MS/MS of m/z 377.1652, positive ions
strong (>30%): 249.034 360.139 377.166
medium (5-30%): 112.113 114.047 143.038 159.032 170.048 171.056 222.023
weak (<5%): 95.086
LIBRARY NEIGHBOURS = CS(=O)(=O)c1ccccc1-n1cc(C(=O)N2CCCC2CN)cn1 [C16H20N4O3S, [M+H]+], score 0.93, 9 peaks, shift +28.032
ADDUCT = [M+H]+
CANDIDATE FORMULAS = C18H24N4O3S (+2.7 ppm), C15H20N8O4 (-7.5 ppm), C15H26ClFN6S (-8.8 ppm), C13H29ClN2O8 (-8.8 ppm); 99 CHNOPSFCl formulas within 10 ppm
FORMULA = C18H24N4O3S
PRECURSOR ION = C18H25N4O3S+
NEUTRAL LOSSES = H3N (ammonia) to 360.139
SMILES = CC1CCCN(C(=O)c2cnn(-c3ccccc3S(C)(=O)=O)c2)C1CN
NAME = 1-{1-[1-(2-methanesulfonylphenyl)-1H-pyrazole-4-carbonyl]-3-methylpiperidin-2-yl}methanamine
INSTRUMENT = Bruker timsTOF Pro 2
COLLISION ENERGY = stepped 20/40/60 eV
CCS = 195.5
